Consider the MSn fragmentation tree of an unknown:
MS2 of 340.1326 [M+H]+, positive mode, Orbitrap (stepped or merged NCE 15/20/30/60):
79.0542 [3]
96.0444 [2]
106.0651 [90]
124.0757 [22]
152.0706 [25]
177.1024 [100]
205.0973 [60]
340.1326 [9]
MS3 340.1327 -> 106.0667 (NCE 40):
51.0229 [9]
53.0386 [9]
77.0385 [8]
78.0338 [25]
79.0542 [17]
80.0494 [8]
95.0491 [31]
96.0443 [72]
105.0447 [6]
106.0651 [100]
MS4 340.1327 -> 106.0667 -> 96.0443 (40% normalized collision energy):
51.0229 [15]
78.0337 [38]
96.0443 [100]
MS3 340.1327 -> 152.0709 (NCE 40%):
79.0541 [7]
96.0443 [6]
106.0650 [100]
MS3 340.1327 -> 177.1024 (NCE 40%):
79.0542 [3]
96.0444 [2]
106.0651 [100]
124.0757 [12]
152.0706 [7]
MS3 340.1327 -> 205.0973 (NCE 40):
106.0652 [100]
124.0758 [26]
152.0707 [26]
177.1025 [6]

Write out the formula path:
C15H22N3O4S+ -(C7H12N2O2S)-> C8H10NO2+
C15H22N3O4S+ -(C5H9NO3S)-> C10H13N2O+
C15H22N3O4S+ -(C4H9NO2S)-> C11H13N2O2+
Best-fit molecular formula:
C15H21N3O4S
Any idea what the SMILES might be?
C1CS(=O)(=O)CCN1C(=O)C(C)NC(=O)c1ncccc1CC
